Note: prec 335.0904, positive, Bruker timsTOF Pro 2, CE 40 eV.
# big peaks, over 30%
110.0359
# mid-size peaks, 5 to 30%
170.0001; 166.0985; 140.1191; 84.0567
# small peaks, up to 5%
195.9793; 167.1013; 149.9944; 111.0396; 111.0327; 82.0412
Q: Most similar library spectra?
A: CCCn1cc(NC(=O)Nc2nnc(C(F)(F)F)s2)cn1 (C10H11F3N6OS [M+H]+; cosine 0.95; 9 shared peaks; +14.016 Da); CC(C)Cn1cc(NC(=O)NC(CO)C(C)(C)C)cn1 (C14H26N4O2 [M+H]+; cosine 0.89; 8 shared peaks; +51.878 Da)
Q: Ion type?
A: [M+H]+
Q: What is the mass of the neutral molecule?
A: 334.0824
Q: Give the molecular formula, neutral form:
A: C11H13F3N6OS
Q: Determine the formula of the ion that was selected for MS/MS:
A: C11H14F3N6OS+
Q: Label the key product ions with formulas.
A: 170.0001 C3H3F3N3S+; 166.0985 C8H12N3O+; 110.0359 C4H4N3O+
Q: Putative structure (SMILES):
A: CC(C)Cn1cc(NC(=O)Nc2nnc(C(F)(F)F)s2)cn1
Q: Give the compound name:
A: 3-[1-(2-methylpropyl)-1H-pyrazol-4-yl]-1-[5-(trifluoromethyl)-1,3,4-thiadiazol-2-yl]urea
